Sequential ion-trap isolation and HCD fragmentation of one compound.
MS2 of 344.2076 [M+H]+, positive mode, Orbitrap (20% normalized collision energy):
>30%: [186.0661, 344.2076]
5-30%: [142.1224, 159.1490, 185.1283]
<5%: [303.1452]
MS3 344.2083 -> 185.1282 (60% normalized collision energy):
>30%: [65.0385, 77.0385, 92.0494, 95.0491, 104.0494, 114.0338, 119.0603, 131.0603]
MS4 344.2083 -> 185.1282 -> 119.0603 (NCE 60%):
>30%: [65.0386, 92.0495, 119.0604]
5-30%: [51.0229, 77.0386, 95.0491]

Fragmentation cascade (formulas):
C18H26N5O2+ -(C9H9N3)-> C9H17N2O2+ -(C2H10O2)-> C7H7N2+
What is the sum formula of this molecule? C18H25N5O2
What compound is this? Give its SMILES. COCCN1CCC(NC(=O)c2cnn(-c3ccccc3)c2N)CC1
